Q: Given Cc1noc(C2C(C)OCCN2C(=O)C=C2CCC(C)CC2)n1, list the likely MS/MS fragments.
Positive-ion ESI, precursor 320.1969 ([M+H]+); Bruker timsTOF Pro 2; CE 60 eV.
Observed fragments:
[
(137.0970 31) [C9H13O+];
(119.0864 9) [C9H11+];
(117.0707 4) [C9H9+];
(109.1022 93) [C8H13+];
(107.0865 16) [C8H11+];
(105.0711 4) [C8H9+];
(100.0767 87) [C5H10NO+];
(95.0866 51) [C7H11+];
(93.0709 100) [C7H9+];
(91.0552 59) [C7H7+];
(82.0662 17) [C5H8N+];
(81.0715 98) [C6H9+];
(81.0346 20) [C5H5O+];
(79.0554 46) [C6H7+];
(77.0397 45) [C6H5+];
(67.0558 20) [C5H7+]
]
Collision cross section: 258.8
